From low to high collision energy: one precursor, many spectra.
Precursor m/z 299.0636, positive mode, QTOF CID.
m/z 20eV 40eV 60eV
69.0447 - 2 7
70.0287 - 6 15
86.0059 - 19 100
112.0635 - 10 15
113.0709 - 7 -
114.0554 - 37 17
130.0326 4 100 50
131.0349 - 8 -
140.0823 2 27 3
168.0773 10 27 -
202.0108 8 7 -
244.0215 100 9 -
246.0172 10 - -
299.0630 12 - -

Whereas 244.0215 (C8H10N3O2S2+) is the most intense fragment under gentle conditions, 86.0059 (C3H4NS+) prevails under harsh ones.
1. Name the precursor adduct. [M+H]+
2. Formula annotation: C11H14N4O2S2
3. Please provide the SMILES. C#CCNC(=O)CSc1nnc(N2CCOCC2)s1
4. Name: 2-{[5-(morpholin-4-yl)-1,3,4-thiadiazol-2-yl]sulfanyl}-N-(prop-2-yn-1-yl)acetamide
